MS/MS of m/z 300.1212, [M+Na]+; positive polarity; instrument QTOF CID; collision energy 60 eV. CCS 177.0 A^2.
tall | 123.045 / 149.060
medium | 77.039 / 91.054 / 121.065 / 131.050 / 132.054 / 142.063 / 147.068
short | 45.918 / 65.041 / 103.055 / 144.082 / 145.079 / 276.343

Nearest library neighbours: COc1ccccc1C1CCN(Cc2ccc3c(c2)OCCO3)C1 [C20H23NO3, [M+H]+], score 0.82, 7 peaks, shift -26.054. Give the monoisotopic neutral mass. 277.1314. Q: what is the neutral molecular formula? C15H19NO4. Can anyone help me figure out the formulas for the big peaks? 149.060 C9H9O2+, 142.063 C8H9NNa+, 132.054 C7H9NaO+, 131.050 C9H7O+, 123.045 C7H7O2+, 121.065 C8H9O+, 91.054 C7H7+, 77.039 C6H5+. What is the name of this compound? 1-({[(2,3-dihydro-1,4-benzodioxin-6-yl)methyl](methyl)amino}methyl)cyclopropane-1-carboxylic acid. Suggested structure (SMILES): c1(CN(C)CC2(C(=O)O)CC2)ccc2c(c1)OCCO2.
